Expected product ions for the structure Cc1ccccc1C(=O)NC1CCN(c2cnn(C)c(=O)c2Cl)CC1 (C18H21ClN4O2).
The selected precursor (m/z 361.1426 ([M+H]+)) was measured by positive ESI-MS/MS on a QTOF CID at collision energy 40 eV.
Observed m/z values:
strong (>30%): 119.0496 91.0548
medium (5-30%): 172.0278
weak (<5%): 226.0745
